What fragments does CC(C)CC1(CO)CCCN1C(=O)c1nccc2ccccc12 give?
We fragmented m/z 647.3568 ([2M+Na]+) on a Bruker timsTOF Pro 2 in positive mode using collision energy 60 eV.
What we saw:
+++ [above 30% of base peak] | 335.1732, 196.0375
++ [5-30%] | 295.1777
